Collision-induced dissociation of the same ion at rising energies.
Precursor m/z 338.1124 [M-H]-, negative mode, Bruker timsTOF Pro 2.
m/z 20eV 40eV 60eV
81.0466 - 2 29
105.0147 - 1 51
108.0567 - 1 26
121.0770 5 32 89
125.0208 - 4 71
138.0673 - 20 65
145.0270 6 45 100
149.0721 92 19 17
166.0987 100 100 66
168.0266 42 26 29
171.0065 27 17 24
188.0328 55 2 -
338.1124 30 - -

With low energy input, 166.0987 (C8H12N3O-) is the prominent product ion; with high energy input, 145.0270 (C7H4F3-) is.
Provide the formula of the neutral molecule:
C16H16F3N3O2
Structure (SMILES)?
c1(C2(NC(=O)Cc3cc(F)c(F)cc3F)CCOC2)nc(C)c[nH]1
